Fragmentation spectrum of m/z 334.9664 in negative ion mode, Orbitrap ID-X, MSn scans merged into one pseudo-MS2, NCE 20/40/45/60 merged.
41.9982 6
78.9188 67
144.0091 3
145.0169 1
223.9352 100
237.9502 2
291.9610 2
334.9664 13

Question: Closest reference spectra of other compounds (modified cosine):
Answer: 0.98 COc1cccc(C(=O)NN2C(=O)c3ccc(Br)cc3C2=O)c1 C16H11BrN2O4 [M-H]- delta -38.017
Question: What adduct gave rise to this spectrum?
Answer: [M-H]-
Question: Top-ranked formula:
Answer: C13H9BrN2O4
Question: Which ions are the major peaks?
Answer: 223.9352 C8H3BrNO2-; 78.9188 Br-; 41.9982 CNO-
Question: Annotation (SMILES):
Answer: O=C1CCC(N2C(=O)c3ccc(Br)cc3C2=O)C(=O)N1
